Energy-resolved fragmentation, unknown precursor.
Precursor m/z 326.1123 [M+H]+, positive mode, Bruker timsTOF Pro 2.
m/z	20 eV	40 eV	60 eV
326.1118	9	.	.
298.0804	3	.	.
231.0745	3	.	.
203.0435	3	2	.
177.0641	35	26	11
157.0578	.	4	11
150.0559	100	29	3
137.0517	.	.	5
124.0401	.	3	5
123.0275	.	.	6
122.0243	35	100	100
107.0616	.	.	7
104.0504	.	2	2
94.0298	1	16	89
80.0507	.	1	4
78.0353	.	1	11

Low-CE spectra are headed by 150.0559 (C8H8NO2+); high-CE spectra are headed by 122.0243 (C6H4NO2+).
fragments	177.0641 C7H8F3N2+, 150.0559 C8H8NO2+, 122.0243 C6H4NO2+
formula	C15H14F3N3O2
name	2-ethoxy-N-(pyridin-2-yl)-N-(2,2,2-trifluoroethyl)pyridine-3-carboxamide
smiles	CCOc1ncccc1C(=O)N(CC(F)(F)F)c1ccccn1
